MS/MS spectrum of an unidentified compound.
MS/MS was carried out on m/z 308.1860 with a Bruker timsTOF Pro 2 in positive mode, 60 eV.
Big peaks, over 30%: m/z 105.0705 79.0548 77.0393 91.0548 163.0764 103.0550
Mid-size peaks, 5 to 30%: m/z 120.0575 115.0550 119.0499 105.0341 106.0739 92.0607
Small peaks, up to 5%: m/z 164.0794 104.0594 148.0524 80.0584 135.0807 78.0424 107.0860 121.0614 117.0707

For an [M+H]+ ion, the uncharged species has mass 308.1860 - 1.0073 = 307.1787 Da.
Mass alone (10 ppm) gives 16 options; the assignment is C17H25NO4, error +1.2 ppm, RDBE 6.
Formulas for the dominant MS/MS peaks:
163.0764 C10H11O2+, loss of C7H15NO2
120.0575 C8H8O+, loss of C9H18NO3
105.0705 C8H9+, loss of C9H17NO4
103.0550 C8H7+, loss of C9H19NO4
91.0548 C7H7+, loss of C10H19NO4
79.0548 C6H7+, loss of C11H19NO4
77.0393 C6H5+, loss of C11H21NO4; phenyl
Annotated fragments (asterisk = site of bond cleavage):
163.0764 *C(=O)c1cc(C)c(OC)c(C)c1
105.0705 *c1cc(C)c(*)c(C)c1
103.0550 *c1cc(C)c(*)c(C)c1
This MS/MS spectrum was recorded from COCC1CC(OC)CN1C(=O)c1cc(C)c(OC)c(C)c1, which has the formula C17H25NO4.
